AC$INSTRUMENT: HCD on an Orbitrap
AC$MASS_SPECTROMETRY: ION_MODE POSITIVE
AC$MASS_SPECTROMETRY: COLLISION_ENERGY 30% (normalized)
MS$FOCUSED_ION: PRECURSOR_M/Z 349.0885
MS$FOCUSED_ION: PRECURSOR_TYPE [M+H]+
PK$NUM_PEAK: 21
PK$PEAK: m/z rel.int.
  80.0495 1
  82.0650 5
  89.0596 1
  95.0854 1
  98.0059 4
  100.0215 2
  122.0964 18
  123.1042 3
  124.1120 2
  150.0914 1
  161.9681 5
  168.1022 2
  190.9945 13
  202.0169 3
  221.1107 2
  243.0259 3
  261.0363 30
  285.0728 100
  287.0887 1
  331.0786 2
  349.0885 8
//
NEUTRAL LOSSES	C4H8O2 (C4H8O2) to 261.0363
FORMULA	C13H20N2O5S2
SMILES	Cc1ncc(S(=O)(=O)N2CCC(O)(C(C)(C)C(=O)O)CC2)s1
